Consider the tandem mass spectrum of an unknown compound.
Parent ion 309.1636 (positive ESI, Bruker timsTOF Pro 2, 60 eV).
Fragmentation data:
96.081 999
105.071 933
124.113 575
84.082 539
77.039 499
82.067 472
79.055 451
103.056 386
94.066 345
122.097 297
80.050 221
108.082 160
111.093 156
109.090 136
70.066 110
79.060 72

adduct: [M+H]+
precursor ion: C16H25N2O2S+
fragments: 124.113 C8H14N+; 105.071 C8H9+; 103.056 C8H7+; 96.081 C6H10N+; 84.082 C5H10N+; 82.067 C5H8N+; 79.055 C6H7+; 77.039 C6H5+
diagnostic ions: 84.082 = tetrahydropyridinium (piperidine type); 77.039 = phenyl
formula: C16H24N2O2S
smiles: O=S(=O)(CCc1ccccc1)NC1CCN(C2CC2)CC1
name: N-(1-cyclopropylpiperidin-4-yl)-2-phenylethane-1-sulfonamide
